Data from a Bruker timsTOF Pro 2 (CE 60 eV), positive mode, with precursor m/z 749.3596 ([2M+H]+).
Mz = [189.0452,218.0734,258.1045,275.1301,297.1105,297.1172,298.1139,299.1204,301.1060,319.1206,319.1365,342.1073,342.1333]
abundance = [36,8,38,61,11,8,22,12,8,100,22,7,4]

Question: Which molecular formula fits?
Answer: C19H23FN4O3
Question: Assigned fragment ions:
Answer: 319.1206 C15H16FN4O3+
Question: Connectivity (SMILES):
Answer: c1(-n2ccc(C(=O)NCC3CN(C(=O)OC(C)(C)C)C3)n2)ccccc1F
